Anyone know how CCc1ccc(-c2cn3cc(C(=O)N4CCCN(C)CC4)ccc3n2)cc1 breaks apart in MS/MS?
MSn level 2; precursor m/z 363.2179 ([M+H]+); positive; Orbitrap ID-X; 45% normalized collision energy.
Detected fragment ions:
1) 58.065 0.02 C3H8N+
2) 84.081 0.03 C5H10N+
3) 113.107 0.04 C6H13N2+
4) 125.107 0.03 C7H13N2+
5) 177.102 0.06
6) 199.123 0.03
7) 206.083 0.04 C14H10N2+
8) 221.107 0.24 C15H13N2+
9) 223.123 0.08 C15H15N2+
10) 249.102 1.00 C16H13N2O+
11) 251.118 0.62 C16H15N2O+
12) 292.144 0.03 C18H18N3O+
13) 306.160 0.04 C19H20N3O+
14) 363.217 0.54 C22H27N4O+
